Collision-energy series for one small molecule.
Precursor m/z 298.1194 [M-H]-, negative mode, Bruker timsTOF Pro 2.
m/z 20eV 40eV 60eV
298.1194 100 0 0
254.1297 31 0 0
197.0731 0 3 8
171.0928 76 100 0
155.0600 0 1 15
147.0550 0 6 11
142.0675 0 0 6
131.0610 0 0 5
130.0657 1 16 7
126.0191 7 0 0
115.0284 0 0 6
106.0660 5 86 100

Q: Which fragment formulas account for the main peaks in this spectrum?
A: 254.1297 C15H16N3O-, 171.0928 C11H11N2-, 155.0600 C10H7N2-, 147.0550 C8H7N2O-
Q: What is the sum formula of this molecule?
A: C16H17N3O3
Q: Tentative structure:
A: Cc1ccccc1-n1ncc(C(=O)NC2(C(=O)O)CC2)c1C
